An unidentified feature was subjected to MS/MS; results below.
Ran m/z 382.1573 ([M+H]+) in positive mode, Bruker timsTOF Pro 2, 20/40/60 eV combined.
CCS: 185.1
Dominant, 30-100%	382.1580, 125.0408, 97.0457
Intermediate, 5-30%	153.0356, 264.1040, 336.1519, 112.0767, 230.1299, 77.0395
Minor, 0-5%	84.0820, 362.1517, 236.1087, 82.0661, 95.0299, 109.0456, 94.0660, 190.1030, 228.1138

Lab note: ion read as [M+H]+, so M = 382.1573 - 1.0073 = 381.1500 Da.
Tolerance 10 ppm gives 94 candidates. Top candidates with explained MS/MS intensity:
C18H21F2N3O4 0.0 ppm, 99%
C14H20FN9OS +1.2 ppm, 100%
C12H22F2N7O3P +2.7 ppm, 100%
C21H20FN3O3 +3.0 ppm, 100%
C11H18F3N9O3 +4.1 ppm, 100%
In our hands C21H20FN3O3 and C11H18F3N9O3 covered the product ions equally; we went with C21H20FN3O3 (+3.0 ppm, RDBE 13).
Interpreting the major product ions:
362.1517 C21H20N3O3+, loss of hydrogen fluoride (FH)
336.1519 C20H19FN3O+, loss of formic acid (or H2O + CO) (CH2O2)
153.0356 C8H6FO2+, loss of C13H15N3O
125.0408 C7H6FO+, loss of C14H15N3O2
112.0767 C6H10NO+, loss of C15H11FN2O2
97.0457 C6H6F+, loss of C15H15N3O3
84.0820 C5H10N+, loss of C16H11FN2O3; tetrahydropyridinium (piperidine type)
Spectrum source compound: O=C(O)C(c1ccc(F)cc1)N1CCC(c2nc(-c3ccccc3)no2)CC1, C21H20FN3O3.
